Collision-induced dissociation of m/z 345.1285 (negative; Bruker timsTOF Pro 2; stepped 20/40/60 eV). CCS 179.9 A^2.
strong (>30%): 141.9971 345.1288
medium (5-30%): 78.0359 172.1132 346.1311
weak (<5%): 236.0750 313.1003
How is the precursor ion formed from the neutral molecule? [M-H]-
Assigned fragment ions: 172.1132 C12H14N-, 141.9971 C5H4NO2S-, 78.0359 C5H4N-
What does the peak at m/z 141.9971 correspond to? C5H4NO2S-
For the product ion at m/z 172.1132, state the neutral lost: C6H7NO3S
Anyone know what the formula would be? C18H22N2O3S
Ring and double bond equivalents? 9
Functional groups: methoxy; sulfonamide; benzene ring; pyridine
Proposed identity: N-{[1-(2-methoxyphenyl)cyclopentyl]methyl}pyridine-3-sulfonamide
Any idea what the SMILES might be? COc1ccccc1C1(CNS(=O)(=O)c2cccnc2)CCCC1
